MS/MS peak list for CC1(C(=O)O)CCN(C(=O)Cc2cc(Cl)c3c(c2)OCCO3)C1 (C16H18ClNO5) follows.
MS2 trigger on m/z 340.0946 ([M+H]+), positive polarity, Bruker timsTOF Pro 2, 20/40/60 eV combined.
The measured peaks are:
strong (>30%): 340.0953 [C16H19ClNO5+] 183.0213 [C9H8ClO2+] 130.0866 [C6H12NO2+]
medium (5-30%): 157.0055 [C7H6ClO2+] 155.0263 [C8H8ClO+] 112.0762 [C6H10NO+] 91.0546 [C7H7+] 84.0812 [C5H10N+]
weak (<5%): 294.0895 [C15H17ClNO3+] 165.0106 [C9H6ClO+] 138.9951 [C7H4ClO+] 111.0002 [C6H4Cl+]
CCS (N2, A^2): 179.7
